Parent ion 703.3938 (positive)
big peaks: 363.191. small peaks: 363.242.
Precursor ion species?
[2M+Na]+
Which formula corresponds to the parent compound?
C18H24N6O
Which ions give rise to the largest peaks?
363.191 C18H24N6NaO+
MS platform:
Bruker timsTOF Pro 2
Energy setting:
40 eV
CCS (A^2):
275.1
